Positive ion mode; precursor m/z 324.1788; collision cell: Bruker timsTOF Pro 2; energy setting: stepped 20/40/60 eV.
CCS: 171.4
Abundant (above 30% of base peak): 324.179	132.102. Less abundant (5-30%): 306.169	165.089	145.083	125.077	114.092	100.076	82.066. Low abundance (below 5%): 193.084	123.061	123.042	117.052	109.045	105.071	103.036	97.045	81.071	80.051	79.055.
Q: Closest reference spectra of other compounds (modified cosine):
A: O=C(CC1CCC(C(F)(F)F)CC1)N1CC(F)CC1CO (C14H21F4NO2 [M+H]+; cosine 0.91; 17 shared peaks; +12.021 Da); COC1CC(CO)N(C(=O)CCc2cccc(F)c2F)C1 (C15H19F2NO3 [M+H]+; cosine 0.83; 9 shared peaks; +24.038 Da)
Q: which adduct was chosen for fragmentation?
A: [M+H]+
Q: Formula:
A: C15H24F3NO3
Q: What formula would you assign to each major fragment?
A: 306.169 C15H23F3NO2+; 165.089 C8H12F3+; 145.083 C8H11F2+; 132.102 C6H14NO2+; 114.092 C6H12NO+; 100.076 C5H10NO+; 82.066 C5H8N+
Q: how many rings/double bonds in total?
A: 3
Q: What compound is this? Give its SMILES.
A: COC1CC(CO)N(C(=O)CC2CCC(C(F)(F)F)CC2)C1
